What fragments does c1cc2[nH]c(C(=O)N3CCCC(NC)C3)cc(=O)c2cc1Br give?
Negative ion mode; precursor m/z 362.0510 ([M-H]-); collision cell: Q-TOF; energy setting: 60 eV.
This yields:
S [above 30% of base peak]: m/z 78.9180
M [5-30%]: m/z 221.9549,220.9478
W [below 5%]: m/z 290.9794,254.1292,192.9541,143.0388
CCS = 189.0
